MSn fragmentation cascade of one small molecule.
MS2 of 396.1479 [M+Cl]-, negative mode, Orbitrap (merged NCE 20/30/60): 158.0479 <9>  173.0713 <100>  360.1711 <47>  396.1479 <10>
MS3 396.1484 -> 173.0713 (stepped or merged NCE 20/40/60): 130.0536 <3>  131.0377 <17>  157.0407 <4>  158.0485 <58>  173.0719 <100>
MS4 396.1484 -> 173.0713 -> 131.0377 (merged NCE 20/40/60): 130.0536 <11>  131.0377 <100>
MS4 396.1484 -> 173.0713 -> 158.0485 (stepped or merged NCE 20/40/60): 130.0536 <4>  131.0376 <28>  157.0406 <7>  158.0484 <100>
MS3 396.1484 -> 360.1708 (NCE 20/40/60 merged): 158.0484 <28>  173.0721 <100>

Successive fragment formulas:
C22H23ClN3O2- -(C12H14ClNO)-> C10H9N2O- -(C2H4N)-> C8H5NO-
C22H23ClN3O2- -(C12H14ClNO)-> C10H9N2O- -(CH3)-> C9H6N2O-
C22H23ClN3O2- -(ClH)-> C22H22N3O2-
- Formula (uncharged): C22H23N3O2
- Write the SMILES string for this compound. c1cc2ccc(NC(=O)NC3(C)CCCc4ccccc43)cc2n(C)c1=O
